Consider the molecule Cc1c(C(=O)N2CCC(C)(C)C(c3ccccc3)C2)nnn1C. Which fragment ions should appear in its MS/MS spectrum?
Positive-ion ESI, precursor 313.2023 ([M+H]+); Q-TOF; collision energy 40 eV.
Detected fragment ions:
DOMINANT (30-100%): [98.0604]
INTERMEDIATE (5-30%): [174.1271 173.1200 158.0966 143.0831 132.0811 130.0654 124.0507 117.0702 110.0843 105.0703 91.0547 82.0656]
MINOR (0-5%): [145.0999 115.0547 109.0766]
